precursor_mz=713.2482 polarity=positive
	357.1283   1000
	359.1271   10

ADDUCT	[2M+H]+
FORMULA	C16H21FN2O4S
PRECURSOR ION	C32H43F2N4O8S2+
RDBE	7
INSTRUMENT	Bruker timsTOF Pro 2
COLLISION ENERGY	20 eV
CCS	256.5
